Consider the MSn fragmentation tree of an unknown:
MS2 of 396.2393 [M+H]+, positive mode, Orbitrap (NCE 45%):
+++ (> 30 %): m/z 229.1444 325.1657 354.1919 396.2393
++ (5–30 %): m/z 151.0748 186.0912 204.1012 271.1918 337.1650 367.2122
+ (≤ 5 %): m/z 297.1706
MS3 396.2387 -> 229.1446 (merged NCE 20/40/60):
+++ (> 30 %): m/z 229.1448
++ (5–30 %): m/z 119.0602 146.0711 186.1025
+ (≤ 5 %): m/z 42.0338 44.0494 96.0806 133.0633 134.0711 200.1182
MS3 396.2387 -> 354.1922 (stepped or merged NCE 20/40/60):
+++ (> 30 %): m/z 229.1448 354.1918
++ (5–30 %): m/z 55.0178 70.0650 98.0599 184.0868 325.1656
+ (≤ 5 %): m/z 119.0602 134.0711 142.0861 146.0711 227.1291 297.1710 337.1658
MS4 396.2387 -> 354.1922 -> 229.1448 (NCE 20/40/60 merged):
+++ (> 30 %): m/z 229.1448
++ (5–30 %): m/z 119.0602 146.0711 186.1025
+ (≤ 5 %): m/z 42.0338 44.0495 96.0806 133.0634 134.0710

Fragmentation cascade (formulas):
C22H30N5O2+ -(C9H13NO2)-> C13H17N4+
C22H30N5O2+ -(C3H6)-> C19H24N5O2+ -(C6H7NO2)-> C13H17N4+
1. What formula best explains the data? C22H29N5O2
2. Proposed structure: CC(C)n1c(N2CC3CN(C(=O)C4CCC(=O)NC4)CC3C2)nc2ccccc21
